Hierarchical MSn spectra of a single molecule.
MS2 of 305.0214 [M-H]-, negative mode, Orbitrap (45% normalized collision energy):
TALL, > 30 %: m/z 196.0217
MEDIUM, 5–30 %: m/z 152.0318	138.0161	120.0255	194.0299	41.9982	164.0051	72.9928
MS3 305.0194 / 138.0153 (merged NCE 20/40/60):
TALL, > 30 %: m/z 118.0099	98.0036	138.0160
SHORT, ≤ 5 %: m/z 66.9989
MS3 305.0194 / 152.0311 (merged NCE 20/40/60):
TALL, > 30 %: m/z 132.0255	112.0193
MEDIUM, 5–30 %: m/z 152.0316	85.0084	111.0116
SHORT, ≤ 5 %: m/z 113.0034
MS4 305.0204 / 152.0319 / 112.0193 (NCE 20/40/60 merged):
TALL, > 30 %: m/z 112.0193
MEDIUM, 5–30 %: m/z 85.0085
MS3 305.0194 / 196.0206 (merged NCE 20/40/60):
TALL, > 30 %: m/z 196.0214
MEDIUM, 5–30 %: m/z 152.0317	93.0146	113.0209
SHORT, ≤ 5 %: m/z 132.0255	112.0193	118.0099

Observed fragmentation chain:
C14H7F2N2O2S-, minus C7H5NO2S gives C7H2F2N-
Based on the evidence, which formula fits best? C14H8F2N2O2S. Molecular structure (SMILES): O=C(Nc1cc(-c2cccs2)no1)c1cc(F)cc(F)c1. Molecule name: 3,5-DIFLUORO-N-[3-(THIOPHEN-2-YL)-1,2-OXAZOL-5-YL]BENZAMIDE.
